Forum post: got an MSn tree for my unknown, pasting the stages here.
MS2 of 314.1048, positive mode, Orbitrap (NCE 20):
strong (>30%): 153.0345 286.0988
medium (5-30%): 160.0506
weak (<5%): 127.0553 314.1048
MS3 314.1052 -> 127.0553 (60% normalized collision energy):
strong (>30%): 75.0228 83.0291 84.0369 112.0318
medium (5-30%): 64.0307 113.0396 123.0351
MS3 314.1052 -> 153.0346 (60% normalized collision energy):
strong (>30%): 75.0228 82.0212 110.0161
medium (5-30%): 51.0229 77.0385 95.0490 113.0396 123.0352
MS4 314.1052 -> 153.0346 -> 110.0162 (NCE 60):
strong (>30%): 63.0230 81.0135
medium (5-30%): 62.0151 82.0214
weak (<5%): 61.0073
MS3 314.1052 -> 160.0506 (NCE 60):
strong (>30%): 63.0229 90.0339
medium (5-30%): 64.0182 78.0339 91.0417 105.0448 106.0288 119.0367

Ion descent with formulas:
C15H13FN5O2+ -(C8H5N5O)-> C7H8FO+
C15H13FN5O2+ -(C7H7N5)-> C8H6FO2+ -(C2H3O)-> C6H3FO+
Question: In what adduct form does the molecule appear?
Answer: [M+H]+
Question: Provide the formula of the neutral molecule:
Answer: C15H12FN5O2
Question: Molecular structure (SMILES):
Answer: COc1ccc(C(=O)Nc2cccc(-c3nn[nH]n3)c2)c(F)c1
